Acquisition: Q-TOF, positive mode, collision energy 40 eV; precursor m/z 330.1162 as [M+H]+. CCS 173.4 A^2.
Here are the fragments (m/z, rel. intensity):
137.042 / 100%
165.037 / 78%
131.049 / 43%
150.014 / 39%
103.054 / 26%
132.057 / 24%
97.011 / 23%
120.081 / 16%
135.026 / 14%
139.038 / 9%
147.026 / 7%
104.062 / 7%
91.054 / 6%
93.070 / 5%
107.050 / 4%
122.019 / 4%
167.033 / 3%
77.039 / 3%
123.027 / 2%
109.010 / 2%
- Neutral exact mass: 329.1086
- Formula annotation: C18H19NO3S
- How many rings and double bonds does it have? 10
- Elucidated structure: c1ccc(CC(NC(=O)C2CC2c2sccc2C)C(=O)O)cc1
